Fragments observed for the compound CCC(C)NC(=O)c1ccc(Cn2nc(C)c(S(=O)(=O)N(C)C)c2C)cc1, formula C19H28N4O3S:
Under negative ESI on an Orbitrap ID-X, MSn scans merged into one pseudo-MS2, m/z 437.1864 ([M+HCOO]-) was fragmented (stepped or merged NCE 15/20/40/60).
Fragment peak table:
- short, ≤ 5 %: 64.970 [HO2S-], 391.179
- medium, 5–30 %: 94.053 [C5H6N2-], 158.015 [C5H6N2O2S-], 202.065 [C7H12N3O2S-]
- tall, > 30 %: 44.998
